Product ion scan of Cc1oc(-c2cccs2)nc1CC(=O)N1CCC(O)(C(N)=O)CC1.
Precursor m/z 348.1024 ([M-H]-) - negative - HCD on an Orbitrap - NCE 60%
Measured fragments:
**MAJOR, 30-100%** 41.9981 [CNO-] 44.0138 [CH2NO-] 69.0341 [C4H5O-] 82.9957 [C4H3S-] 98.0608 [C5H8NO-] 143.0822 [C6H11N2O2-]
**MODERATE, 5-30%** 41.0029 [C2HO-] 178.0327 [C9H8NOS-]
